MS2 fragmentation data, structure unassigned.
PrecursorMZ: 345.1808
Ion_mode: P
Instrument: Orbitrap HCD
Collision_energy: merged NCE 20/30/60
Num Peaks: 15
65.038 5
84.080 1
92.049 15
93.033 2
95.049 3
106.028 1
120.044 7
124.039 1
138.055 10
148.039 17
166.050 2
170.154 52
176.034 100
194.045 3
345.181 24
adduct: [M+H]+
formula: C19H24N2O4
smiles: O=C1COc2cccc(C(=O)N3CCCC(C4CCOCC4)C3)c2N1
